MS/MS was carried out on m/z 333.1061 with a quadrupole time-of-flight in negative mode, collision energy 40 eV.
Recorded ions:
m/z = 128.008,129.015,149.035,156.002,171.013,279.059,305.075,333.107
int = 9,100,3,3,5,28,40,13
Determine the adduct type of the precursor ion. [M-H]-
Which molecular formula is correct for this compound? C17H16F2N2O3
Substructures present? amide, phenol, benzene ring, pyridine, aryl fluoride
Assigned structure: O=C(NCc1ccnc(OC2CCC2)c1)c1cc(F)c(O)c(F)c1
Known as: N-[(2-cyclobutoxypyridin-4-yl)methyl]-3,5-difluoro-4-hydroxybenzamide
